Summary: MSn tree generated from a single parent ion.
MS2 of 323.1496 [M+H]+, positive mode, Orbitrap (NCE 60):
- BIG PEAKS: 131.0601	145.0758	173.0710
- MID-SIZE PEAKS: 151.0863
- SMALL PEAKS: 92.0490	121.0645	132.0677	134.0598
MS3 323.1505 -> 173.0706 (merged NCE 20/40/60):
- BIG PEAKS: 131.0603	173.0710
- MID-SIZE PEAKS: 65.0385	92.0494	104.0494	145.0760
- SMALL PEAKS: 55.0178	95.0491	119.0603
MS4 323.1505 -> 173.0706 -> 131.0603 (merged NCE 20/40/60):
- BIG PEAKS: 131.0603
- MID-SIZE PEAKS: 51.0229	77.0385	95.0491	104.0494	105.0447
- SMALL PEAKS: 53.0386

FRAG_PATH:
C18H19N4O2+ -(C8H10N2O)-> C10H9N2O+ -(C2H2O)-> C8H7N2+
Formula: C18H18N4O2
Smiles: COc1ccc(C=NNC(=O)CCc2nc3ccccc3[nH]2)cc1
